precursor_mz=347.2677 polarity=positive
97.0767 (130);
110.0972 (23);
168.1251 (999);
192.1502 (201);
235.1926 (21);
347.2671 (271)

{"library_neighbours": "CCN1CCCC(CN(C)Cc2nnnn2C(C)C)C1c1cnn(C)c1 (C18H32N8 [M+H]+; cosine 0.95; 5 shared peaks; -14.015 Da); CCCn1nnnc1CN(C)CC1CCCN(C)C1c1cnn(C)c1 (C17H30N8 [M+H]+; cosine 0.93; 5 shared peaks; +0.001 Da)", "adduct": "[M+H]+", "neutral_mass": "346.2593", "formula": "C17H30N8", "rdbe": "7", "smiles": "CC(C)n1nnnc1CN(C)CC1CCCN(C)C1c1cnn(C)c1", "instrument": "Bruker timsTOF Pro 2", "collision_energy": "20 eV", "ccs": "184.8"}
